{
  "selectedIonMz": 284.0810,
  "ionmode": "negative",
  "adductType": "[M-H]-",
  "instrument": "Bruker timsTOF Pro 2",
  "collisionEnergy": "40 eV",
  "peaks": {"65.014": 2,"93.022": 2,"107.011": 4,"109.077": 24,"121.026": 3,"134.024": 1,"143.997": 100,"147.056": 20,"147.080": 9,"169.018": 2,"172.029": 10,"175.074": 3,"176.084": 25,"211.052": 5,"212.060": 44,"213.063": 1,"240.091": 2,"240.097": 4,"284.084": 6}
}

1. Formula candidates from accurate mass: C12H16ClN3O3 (+0.9 ppm), C10H18ClF2N3S (+1.7 ppm), C8H17F2N5S2 (-3.7 ppm), C10H12F5N3O (-6.2 ppm); 29 CHNOPSFCl formulas within 10 ppm
2. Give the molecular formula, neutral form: C12H16ClN3O3
3. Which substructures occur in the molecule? carboxylic acid; piperidine; pyrimidine; aryl chloride
4. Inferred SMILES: CCOc1nc(N2CCC(C(=O)O)CC2)ncc1Cl
